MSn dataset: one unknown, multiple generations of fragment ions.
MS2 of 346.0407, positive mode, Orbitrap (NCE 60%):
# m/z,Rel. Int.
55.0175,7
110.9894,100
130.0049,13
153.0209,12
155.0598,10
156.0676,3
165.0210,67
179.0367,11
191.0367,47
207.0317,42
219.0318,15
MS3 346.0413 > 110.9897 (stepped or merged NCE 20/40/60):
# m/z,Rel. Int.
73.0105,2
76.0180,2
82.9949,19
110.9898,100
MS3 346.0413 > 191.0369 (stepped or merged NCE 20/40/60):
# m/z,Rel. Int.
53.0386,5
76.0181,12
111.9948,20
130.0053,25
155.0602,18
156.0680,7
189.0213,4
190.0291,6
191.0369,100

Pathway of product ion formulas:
C16H13ClN3O2S+ -(C11H10ClN3O)-> C5H3OS+
C16H13ClN3O2S+ -(C6H5NO2S)-> C10H8ClN2+
adduct: [M+H]+
formula: C16H12ClN3O2S
smiles: O=C(c1ccsc1)N1CCc2nc3ccc(Cl)cn3c(=O)c2C1
